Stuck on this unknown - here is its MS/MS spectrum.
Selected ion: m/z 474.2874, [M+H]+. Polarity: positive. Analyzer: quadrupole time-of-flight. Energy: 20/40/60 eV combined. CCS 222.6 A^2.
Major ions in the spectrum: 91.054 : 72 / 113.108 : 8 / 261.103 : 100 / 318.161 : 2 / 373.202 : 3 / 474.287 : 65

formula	C28H35N5O2
groups	amide; tertiary amine; benzene ring; pyrazole
smiles	CC(C)(C)NC(=O)CN1CCCN(C(=O)c2cn(Cc3ccccc3)nc2-c2ccccc2)CC1
